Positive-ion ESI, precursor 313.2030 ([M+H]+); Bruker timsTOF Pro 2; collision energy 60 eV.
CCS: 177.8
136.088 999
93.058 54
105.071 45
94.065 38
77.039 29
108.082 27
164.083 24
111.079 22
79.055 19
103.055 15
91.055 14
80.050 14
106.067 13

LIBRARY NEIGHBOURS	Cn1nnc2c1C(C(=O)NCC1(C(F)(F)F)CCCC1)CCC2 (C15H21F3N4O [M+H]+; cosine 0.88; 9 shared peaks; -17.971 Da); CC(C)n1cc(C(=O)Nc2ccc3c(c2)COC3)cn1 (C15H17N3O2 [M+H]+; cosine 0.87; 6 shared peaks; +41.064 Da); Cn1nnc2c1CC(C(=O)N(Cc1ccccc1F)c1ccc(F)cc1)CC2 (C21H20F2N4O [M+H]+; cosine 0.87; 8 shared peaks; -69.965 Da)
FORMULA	C18H24N4O
DIAGNOSTIC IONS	77.039 = phenyl
SMILES	CCc1ccc(CCNC(=O)C2CCCc3nnn(C)c32)cc1
